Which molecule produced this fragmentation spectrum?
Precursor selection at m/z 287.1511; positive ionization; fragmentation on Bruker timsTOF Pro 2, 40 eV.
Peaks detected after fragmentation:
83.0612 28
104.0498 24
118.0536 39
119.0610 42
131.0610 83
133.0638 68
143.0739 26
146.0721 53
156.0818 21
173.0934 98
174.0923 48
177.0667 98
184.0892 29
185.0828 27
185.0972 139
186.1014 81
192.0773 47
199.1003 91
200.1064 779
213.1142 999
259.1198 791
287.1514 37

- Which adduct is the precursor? [M+H]+
- Assignment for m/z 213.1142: C12H13N4+
- Neutral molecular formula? C15H18N4O2
- How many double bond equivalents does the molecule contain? 9
- Functional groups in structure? ester; aniline nitrogen; benzene ring
- Identity: ethyl 2-{[4-(3-cyclopropyl-1H-1,2,4-triazol-5-yl)phenyl]amino}acetate
- Suggested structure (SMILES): CCOC(=O)CNc1ccc(-c2nc(C3CC3)n[nH]2)cc1
